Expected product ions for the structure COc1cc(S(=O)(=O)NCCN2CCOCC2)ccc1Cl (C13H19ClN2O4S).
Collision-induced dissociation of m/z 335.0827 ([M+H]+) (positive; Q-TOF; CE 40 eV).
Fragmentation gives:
strong (>30%): 100.0759 [C5H10NO+] 114.0917 [C6H12NO+] 141.0109 [C7H6ClO+] 204.9729 [C7H6ClO3S+]
medium (5-30%): 70.0653 [C4H8N+] 77.0387 [C6H5+] 84.0810 [C5H10N+] 157.0059 169.0169 248.0147 [C9H11ClNO3S+]
Collision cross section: 175.1
